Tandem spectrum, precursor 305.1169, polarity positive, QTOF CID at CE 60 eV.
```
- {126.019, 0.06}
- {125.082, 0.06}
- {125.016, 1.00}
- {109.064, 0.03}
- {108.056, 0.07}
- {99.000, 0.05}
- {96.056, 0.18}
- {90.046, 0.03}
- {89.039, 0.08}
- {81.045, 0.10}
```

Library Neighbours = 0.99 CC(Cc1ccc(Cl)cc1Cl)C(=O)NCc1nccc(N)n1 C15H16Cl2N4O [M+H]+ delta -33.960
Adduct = [M+H]+
Neutral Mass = 304.1091
Formula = C15H17ClN4O
Fragments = 125.016 C7H6Cl+; 108.056 C5H6N3+; 96.056 C4H6N3+; 89.039 C7H5+; 81.045 C4H5N2+
Name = N-[(4-aminopyrimidin-2-yl)methyl]-3-(4-chlorophenyl)-2-methylpropanamide
Smiles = CC(Cc1ccc(Cl)cc1)C(=O)NCc1nccc(N)n1
